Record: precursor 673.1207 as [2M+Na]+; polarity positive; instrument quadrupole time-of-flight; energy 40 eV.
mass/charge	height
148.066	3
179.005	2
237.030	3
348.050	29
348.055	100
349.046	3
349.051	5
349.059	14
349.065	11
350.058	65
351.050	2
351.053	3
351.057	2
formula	C14H16ClN3O2S
